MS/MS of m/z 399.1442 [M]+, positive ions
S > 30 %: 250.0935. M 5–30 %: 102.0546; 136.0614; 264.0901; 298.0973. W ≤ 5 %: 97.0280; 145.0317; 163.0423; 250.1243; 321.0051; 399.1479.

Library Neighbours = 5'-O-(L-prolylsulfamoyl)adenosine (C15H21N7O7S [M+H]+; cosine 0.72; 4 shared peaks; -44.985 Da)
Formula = C15H23N6O5S+
Fragments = 298.0973 C11H16N5O3S+; 264.0901 C10H18NO5S+; 250.0935 C10H12N5O3+; 136.0614 C5H6N5+; 102.0546 C4H8NO2+
Smiles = C[S+](CCC(N)C(=O)O)CC1OC(n2cnc3c(N)ncnc32)C(O)C1O
Name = S-adenosyl-L-methionine
Reported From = Homo sapiens, Arabidopsis thaliana
Instrument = Orbitrap ID-X
Collision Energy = NCE 15%
